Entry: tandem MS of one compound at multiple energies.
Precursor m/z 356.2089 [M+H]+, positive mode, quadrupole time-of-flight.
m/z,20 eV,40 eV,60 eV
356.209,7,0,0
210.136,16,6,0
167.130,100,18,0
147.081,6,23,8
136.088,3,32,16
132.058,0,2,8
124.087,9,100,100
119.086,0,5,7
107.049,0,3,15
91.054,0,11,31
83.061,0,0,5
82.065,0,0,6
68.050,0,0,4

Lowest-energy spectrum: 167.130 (C8H15N4+) on top. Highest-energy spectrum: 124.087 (C6H10N3+) on top.
1. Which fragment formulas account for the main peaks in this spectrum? 210.136 C9H16N5O+; 167.130 C8H15N4+; 147.081 C10H11O+; 136.088 C7H10N3+; 124.087 C6H10N3+; 107.049 C7H7O+; 91.054 C7H7+
2. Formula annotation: C19H25N5O2
3. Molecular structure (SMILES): CN(Cc1nnc(C2CC2)n1C)C(=O)NC1CCCOc2ccccc21
